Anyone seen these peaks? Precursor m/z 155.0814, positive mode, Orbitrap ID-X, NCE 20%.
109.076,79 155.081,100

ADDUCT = [M+H]+
NEUTRAL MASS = 154.0742
CANDIDATE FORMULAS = C7H10N2O2 (-0.7 ppm)
FORMULA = C7H10N2O2
GROUPS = carboxylic acid, pyrazole
SMILES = Cc1nn(C)cc1CC(=O)O
